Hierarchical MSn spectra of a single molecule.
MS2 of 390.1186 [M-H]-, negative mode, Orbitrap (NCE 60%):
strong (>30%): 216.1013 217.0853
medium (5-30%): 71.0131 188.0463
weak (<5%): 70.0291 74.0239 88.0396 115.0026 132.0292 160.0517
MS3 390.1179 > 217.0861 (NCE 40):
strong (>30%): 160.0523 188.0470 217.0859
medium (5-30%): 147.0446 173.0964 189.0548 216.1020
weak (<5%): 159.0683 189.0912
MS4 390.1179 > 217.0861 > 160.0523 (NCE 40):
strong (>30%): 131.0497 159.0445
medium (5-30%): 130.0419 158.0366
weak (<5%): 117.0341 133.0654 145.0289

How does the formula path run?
C19H20NO8- -(C6H7NO5)-> C13H13O3- -(C3H5O)-> C10H8O2-
Q: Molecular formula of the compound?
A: C19H21NO8
Q: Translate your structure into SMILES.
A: CCCc1cc(=O)oc2c(C)c(OCC(=O)NC(CC(=O)O)C(=O)O)ccc12
Q: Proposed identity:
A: EiM07-16913
